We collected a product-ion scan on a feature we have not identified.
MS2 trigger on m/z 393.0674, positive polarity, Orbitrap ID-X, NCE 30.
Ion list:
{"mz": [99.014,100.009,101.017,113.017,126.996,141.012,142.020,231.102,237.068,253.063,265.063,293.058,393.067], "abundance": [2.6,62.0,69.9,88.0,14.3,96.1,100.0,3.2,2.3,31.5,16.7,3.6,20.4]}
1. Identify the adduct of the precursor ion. [M+H]+
2. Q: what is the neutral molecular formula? C18H17ClN2O4S
3. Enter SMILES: CCCCc1cc(=O)oc2cc(OCC(=O)Nc3nccs3)c(Cl)cc12
